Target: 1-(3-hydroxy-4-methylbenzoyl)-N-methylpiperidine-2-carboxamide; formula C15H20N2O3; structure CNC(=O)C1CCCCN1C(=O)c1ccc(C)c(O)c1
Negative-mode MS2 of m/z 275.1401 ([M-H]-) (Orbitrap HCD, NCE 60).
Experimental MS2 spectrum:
132.044 (999), 107.049 (594), 41.998 (524, CNO-)
